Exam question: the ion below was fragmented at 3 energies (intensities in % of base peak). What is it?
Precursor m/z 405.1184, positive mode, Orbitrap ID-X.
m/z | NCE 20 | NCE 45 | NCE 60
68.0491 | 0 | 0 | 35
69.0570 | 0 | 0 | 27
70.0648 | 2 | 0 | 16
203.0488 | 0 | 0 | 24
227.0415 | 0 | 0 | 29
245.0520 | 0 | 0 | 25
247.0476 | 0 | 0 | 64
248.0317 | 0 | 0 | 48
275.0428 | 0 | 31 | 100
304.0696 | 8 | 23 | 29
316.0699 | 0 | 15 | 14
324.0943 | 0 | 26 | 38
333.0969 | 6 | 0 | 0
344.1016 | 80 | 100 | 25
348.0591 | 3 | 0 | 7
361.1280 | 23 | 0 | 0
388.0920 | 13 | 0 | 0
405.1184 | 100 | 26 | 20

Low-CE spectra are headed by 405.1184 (C19H16F3N4O3+); high-CE spectra are headed by 275.0428 (C14H6F3N2O+).
- Which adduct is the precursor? [M+H]+
- Formula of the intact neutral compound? C19H15F3N4O3
- Structural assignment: c1(F)ccc(-n2cc(C(=O)O)c(=O)c3cc(F)c(N4CCC(N)C4)nc32)c(F)c1
- Give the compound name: Tosufloxacin
